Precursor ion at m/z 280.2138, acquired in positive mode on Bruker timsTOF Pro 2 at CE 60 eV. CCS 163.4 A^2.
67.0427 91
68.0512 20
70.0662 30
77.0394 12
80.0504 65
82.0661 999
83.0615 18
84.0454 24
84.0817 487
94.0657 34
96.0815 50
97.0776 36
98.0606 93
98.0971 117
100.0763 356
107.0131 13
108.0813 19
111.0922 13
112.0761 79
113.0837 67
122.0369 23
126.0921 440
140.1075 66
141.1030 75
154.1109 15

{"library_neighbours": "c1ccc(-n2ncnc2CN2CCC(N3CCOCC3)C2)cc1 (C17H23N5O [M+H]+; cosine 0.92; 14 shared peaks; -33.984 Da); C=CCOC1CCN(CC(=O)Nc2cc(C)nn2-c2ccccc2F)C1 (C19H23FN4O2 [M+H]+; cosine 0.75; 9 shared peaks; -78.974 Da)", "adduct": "[M+H]+", "formula": "C14H25N5O", "precursor_ion": "C14H26N5O+", "smiles": "C1CN(C2CCN(Cc3ncnn3CCC)C2)CCO1"}
